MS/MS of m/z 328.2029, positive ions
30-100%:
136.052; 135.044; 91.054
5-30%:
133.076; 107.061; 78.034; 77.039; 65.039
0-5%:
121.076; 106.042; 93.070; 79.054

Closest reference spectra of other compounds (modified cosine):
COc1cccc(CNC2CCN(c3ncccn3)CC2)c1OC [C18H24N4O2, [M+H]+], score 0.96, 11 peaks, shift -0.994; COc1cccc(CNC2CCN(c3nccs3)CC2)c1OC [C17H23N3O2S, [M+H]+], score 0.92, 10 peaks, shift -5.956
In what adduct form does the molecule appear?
[M+H]+
Possible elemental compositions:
C13H31Cl2N5 (-0.1 ppm), C18H30ClNO2 (-2.7 ppm), C19H25N3O2 (+2.9 ppm), C14H31FNO4P (-5.7 ppm), C24H25N (-9.4 ppm); 27 CHNOPSFCl formulas within 10 ppm
Which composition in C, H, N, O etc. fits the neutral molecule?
C19H25N3O2
Which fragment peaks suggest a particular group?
91.054 = benzyl/tropylium; 77.039 = phenyl
Can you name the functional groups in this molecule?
methoxy, secondary amine, benzene ring, pyridine, piperidine
Write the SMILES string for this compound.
COc1cccc(CNC2CCN(c3ccccn3)CC2)c1OC
Instrument:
Bruker timsTOF Pro 2
CE:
60 eV
Collision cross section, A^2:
174.6
